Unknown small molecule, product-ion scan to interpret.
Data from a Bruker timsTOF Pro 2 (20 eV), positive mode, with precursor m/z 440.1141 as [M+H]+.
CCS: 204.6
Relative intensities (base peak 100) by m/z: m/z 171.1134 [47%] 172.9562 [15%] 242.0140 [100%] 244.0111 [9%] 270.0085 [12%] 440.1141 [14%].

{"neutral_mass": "439.1066", "precursor_ion": "C20H24Cl2N3O4+", "fragments": "242.0140 C11H10Cl2NO+; 172.9562 C7H3Cl2O+; 171.1134 C8H15N2O2+", "formula": "C20H23Cl2N3O4", "rdbe": "10", "groups": "amide, methoxy, benzene ring, pyrrolidine, aryl chloride", "smiles": "C1COCCC1(COC)c1noc(C2CCCN2C(=O)c2cc(Cl)cc(Cl)c2)n1"}
